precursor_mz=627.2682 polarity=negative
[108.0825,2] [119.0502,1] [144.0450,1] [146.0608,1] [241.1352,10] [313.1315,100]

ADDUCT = [2M-H]-
FORMULA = C16H18N4O3
FRAGMENTS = 313.1315 C16H17N4O3-
SMILES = O=C(O)c1ccc(C(=O)N2CCCC(Cn3ccnn3)C2)cc1
INSTRUMENT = Bruker timsTOF Pro 2
COLLISION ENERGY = 20/40/60 eV combined
CCS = 246.8
